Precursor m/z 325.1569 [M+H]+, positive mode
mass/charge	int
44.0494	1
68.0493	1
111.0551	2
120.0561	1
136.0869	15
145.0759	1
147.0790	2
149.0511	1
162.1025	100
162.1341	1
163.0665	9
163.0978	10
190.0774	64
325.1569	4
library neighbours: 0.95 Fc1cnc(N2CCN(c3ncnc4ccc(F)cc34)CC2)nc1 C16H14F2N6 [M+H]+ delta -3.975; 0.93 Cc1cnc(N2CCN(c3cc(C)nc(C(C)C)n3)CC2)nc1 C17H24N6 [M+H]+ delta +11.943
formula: C17H17FN6
precursor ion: C17H18FN6+
fragments: 190.0774 C10H9FN3+; 163.0978 C8H11N4+; 162.1025 C9H12N3+; 136.0869 C7H10N3+
groups: benzene ring; piperazine; pyrimidine; aryl fluoride
smiles: Cc1ccnc(N2CCN(c3ncnc4cc(F)ccc34)CC2)n1
instrument: Orbitrap ID-X
collision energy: NCE 45
